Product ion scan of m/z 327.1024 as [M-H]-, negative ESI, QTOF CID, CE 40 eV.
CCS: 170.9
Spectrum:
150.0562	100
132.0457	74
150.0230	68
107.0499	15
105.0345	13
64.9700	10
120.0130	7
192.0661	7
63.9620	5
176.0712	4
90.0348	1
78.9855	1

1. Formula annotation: C14H20N2O5S
2. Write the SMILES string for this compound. C1CN(S(=O)(=O)CCNC(=O)c2ccc(C)cc2O)CCO1
